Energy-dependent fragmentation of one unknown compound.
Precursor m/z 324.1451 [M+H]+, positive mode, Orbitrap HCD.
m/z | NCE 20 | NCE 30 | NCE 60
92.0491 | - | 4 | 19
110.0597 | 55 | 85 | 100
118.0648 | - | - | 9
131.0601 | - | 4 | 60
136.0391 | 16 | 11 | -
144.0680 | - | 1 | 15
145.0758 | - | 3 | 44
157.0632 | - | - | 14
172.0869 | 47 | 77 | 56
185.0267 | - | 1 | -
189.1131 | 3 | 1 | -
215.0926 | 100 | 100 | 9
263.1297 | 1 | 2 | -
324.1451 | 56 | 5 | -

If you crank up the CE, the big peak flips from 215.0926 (C11H11N4O+) to 110.0597 (C6H8NO+).
1. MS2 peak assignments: 215.0926 C11H11N4O+; 172.0869 C10H10N3+; 157.0632 C9H7N3+; 136.0391 C7H6NO2+; 131.0601 C8H7N2+; 110.0597 C6H8NO+; 92.0491 C6H6N+
2. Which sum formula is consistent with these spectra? C17H17N5O2
3. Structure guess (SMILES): c1ccnc(COC(=O)NCc2cccnc2-c2cnn(C)c2)c1
